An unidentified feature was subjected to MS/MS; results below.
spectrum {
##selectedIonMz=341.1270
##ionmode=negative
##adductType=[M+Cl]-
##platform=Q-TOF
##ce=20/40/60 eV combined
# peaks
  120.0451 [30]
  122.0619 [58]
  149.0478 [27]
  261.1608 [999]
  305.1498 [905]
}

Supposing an [M+Cl]- ion, M works out to 341.1270 - 34.9694 = 306.1576 Da.
Exam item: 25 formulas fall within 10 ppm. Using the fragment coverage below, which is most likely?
C16H22N2O4 -1.2 ppm, 100%
C12H18N8O2 +7.6 ppm, 100%
C14H27FN2S2 -7.7 ppm, 100%
Fragment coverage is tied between C16H22N2O4 and C12H18N8O2; the assignment is C16H22N2O4 (-1.2 ppm, RDBE 7).
Taking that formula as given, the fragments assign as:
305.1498 C16H21N2O4-, loss of hydrogen chloride (ClH)
261.1608 C15H21N2O2-, loss of CHClO2
122.0619 C7H8NO-, loss of C9H14ClNO3
120.0451 C7H6NO-, loss of C9H16ClNO3
Each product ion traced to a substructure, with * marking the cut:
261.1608 *C1c2ccoc2CCN1C(=O)CN1CCC(C)(C)C1
122.0619 *C1c2ccoc2CCN1*
120.0451 *C1c2ccoc2CCN1*
With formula C16H22N2O4, the structure that explains the spectrum is CC1(C)CCN(CC(=O)N2CCc3occc3C2C(=O)O)C1.
